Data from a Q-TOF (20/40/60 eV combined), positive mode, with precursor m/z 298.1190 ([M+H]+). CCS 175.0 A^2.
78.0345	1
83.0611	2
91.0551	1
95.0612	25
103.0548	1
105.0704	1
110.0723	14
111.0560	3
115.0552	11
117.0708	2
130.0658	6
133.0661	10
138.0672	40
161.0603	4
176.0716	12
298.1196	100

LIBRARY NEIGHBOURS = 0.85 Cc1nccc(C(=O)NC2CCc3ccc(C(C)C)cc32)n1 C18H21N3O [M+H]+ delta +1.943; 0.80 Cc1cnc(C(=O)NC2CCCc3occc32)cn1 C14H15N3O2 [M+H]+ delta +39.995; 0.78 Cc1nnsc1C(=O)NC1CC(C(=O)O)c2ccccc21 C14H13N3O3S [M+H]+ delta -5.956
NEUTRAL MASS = 297.1113
FORMULA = C16H15N3O3
PRECURSOR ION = C16H16N3O3+
SMILES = Cc1cc(C(=O)NC2CC(C(=O)O)c3ccccc32)ncn1
